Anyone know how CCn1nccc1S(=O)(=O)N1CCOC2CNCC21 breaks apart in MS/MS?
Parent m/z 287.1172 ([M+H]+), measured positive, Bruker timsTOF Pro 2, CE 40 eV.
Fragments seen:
[
(68.0503,22) <C4H6N+>
(80.0500,12) <C5H6N+>
(82.0659,8) <C5H8N+>
(83.0608,16) <C4H7N2+>
(86.0606,100) <C4H8NO+>
(95.0608,9) <C5H7N2+>
(96.0689,8) <C5H8N2+>
(97.0765,44) <C5H9N2+>
(98.0606,95) <C5H8NO+>
(100.0763,31) <C5H10NO+>
(109.0765,11) <C6H9N2+>
(111.0559,22) <C5H7N2O+>
(113.0716,15) <C5H9N2O+>
(114.9968,10) <C3H3N2OS+>
(127.0873,34) <C6H11N2O+>
(130.9917,21) <C3H3N2O2S+>
(159.0235,76) <C5H7N2O2S+>
(174.0334,9) <C5H8N3O2S+>
(202.0650,16) <C7H12N3O2S+>
(287.1181,7) <C11H19N4O3S+>
]
Ion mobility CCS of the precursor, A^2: 166.7
